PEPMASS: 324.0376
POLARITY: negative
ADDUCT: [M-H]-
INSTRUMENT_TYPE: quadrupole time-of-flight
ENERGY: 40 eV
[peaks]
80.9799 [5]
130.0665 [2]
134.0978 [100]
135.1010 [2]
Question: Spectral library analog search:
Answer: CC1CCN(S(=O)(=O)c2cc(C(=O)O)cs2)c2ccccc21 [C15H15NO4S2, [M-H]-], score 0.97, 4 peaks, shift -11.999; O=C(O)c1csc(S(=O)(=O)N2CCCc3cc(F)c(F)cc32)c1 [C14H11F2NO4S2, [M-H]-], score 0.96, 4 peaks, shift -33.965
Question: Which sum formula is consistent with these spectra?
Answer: C14H15NO4S2
Question: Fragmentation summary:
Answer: 134.0978 C9H12N-; 80.9799 C4HS-
Question: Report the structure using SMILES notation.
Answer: O=S(=O)(c1cc(C(=O)O)cs1)N(C)c1cccc(C)c1C
